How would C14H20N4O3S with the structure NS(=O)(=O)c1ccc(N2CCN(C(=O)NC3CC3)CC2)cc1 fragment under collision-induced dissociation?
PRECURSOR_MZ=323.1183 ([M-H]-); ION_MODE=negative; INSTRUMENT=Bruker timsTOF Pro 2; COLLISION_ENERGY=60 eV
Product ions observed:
large (>30%) at m/z 132.069 183.023 240.081 119.062 195.024 79.981 78.974.
medium (5-30%) at m/z 169.019 77.966 170.015 197.040 155.004 106.053 133.053 104.050 168.010.
Collision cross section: 192.3
